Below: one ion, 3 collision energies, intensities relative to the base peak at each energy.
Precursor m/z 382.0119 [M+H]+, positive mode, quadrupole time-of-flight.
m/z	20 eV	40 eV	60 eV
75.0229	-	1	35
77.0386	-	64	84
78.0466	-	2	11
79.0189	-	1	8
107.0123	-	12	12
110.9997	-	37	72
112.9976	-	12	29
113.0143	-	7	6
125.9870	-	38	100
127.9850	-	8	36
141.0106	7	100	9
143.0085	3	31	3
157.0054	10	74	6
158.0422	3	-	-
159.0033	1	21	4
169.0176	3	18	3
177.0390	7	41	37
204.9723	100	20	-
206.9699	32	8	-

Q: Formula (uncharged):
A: C14H11ClF3NO4S
Q: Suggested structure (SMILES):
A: N(c1cc(C(F)(F)F)ccc1O)S(=O)(=O)c1ccc(OC)c(Cl)c1
